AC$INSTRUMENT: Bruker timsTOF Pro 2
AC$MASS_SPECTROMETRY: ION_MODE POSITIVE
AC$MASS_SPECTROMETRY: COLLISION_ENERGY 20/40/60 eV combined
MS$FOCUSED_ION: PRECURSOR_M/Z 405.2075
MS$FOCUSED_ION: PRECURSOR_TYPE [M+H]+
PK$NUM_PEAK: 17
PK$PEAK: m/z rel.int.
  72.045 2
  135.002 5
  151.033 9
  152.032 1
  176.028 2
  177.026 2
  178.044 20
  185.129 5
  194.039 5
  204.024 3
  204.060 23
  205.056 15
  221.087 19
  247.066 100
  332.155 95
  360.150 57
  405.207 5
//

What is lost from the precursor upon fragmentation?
C2H7N (dimethylamine or ethylamine) to 360.150
Molecular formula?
C19H28N6O2S
Structure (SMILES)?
CC(C)CC(NC(=O)N1CCN(c2ncnc3sccc23)CC1)C(=O)N(C)C
Best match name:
N,N,4-trimethyl-2-[(4-{thieno[2,3-d]pyrimidin-4-yl}piperazine-1-carbonyl)amino]pentanamide
